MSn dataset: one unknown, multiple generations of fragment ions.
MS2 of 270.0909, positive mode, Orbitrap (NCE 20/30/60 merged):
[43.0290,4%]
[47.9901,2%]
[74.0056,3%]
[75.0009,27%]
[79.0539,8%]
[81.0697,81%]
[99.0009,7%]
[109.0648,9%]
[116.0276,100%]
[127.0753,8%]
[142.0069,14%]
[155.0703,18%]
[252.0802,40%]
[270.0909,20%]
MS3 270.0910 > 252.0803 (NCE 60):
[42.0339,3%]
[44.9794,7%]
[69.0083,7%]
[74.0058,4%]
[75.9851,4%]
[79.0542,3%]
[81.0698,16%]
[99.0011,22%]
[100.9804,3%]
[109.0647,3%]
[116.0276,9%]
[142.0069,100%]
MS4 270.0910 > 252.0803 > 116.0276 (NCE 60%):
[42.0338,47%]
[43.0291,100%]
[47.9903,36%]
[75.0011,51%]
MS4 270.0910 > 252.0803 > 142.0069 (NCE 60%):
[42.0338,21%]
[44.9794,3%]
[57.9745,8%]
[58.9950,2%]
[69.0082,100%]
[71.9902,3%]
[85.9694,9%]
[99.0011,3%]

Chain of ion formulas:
C11H16N3O3S+ -(H2O)-> C11H14N3O2S+ -(C8H8O2)-> C3H6N3S+
C11H16N3O3S+ -(H2O)-> C11H14N3O2S+ -(C7H10O)-> C4H4N3OS+
1. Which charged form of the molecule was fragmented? [M+H]+
2. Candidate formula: C11H15N3O3S
3. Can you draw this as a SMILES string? Cc1nnc(NC(=O)C2CCCCC2C(=O)O)s1
